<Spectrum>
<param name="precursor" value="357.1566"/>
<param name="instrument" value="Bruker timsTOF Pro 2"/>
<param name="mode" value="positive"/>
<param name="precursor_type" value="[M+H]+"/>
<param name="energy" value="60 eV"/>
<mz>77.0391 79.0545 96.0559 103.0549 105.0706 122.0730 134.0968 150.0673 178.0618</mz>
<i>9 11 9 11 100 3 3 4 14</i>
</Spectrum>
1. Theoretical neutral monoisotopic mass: 356.1485
2. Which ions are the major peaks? 178.0618 C8H8N3O2+; 150.0673 C7H8N3O+; 122.0730 C6H8N3+; 105.0706 C8H9+; 103.0549 C8H7+; 96.0559 C4H6N3+; 79.0545 C6H7+; 77.0391 C6H5+
3. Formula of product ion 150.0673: C7H8N3O+
4. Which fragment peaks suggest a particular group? 77.0391 = phenyl
5. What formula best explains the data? C18H20N4O4
6. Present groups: carboxylic acid; amide; lactam; benzene ring; pyrazole
7. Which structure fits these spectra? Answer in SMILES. O=C(O)Cn1ccc(NC(=O)C2CC(=O)N(CCc3ccccc3)C2)n1
